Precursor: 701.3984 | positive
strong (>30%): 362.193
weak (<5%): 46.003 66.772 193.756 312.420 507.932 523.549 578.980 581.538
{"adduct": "[2M+Na]+", "formula": "C19H25N5O", "instrument": "Bruker timsTOF Pro 2", "collision_energy": "20 eV", "ccs": "266.0"}
